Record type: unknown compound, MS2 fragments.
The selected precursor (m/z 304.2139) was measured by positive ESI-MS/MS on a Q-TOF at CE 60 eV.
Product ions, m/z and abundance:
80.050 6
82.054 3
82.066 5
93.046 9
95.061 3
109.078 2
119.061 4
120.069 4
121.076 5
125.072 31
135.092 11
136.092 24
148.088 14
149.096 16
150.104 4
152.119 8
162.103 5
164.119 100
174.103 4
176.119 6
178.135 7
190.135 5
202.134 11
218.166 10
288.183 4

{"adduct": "[M+H]+", "formula": "C16H25N5O", "smiles": "C1CC(N2CCNC2=O)CCN1c1cc(C)nc(C(C)C)n1"}
